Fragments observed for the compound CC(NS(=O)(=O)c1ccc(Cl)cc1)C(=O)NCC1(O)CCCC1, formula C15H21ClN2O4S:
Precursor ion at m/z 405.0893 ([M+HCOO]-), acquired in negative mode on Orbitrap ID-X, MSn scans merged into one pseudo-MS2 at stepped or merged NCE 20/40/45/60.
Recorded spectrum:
> 30 % | 359.084 [C15H20ClN2O4S-] 174.963 [C6H4ClO2S-] 189.974 [C6H5ClNO2S-] 111.001 [C6H4Cl-]
5–30 % | 126.012 126.996 61.971 [NOS-]
≤ 5 % | 79.981 [H2NO2S-] 78.973 [HNO2S-] 63.962 [O2S-] 215.990 [C8H7ClNO2S-] 77.965 [NO2S-] 114.093 [C6H12NO-] 183.114 [C9H15N2O2-]
